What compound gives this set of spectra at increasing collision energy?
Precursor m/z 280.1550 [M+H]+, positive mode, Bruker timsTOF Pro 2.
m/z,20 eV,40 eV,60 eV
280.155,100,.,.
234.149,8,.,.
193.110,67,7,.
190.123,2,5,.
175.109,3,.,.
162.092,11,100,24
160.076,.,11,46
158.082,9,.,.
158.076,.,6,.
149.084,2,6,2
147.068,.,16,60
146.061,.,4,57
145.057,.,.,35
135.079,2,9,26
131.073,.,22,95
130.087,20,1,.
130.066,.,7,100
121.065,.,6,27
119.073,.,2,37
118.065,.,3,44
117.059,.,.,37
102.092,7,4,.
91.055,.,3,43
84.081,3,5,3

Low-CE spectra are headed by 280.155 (C15H22NO4+); high-CE spectra are headed by 130.066 (C9H8N+).
Candidate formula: C15H21NO4
Proposed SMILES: OC(=O)C(CC)N1CCOC(c2cccc(OC)c2)C1
